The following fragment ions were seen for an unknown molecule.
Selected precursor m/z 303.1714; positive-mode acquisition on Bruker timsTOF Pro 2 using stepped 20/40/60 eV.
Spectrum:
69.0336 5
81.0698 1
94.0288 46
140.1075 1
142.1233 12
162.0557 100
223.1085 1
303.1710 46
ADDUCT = [M+H]+
FORMULA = C17H22N2O3
SMILES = Cc1oc(-c2ccco2)nc1CN1CCOC2(CCCC2)C1
